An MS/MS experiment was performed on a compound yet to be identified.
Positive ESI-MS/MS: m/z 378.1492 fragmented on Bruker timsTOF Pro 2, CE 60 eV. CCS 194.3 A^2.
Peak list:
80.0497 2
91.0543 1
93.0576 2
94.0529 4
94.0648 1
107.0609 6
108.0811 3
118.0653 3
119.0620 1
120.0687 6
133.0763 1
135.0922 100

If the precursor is [M+H]+, then M = 378.1492 - 1.0073 = 377.1419 Da.
formula_candidates=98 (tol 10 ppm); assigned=C18H23N3O4S; error=+2.6 ppm; rdbe=9
The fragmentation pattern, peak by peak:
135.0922 C8H11N2+, loss of C10H13NO4S
120.0687 C7H8N2+, loss of C11H16NO4S
118.0653 C8H8N+, loss of C10H16N2O4S
107.0609 C6H7N2+, loss of C12H17NO4S
94.0529 C5H6N2+, loss of C13H18NO4S
Possible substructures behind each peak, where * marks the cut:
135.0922 *Cc1cn2c(n1)CCCC2
120.0687 *c1cn2c(n1)CCCC2
Conclusion: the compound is CN(Cc1cn2c(n1)CCCC2)S(=O)(=O)c1ccc2c(c1)OCCCO2, formula C18H23N3O4S.
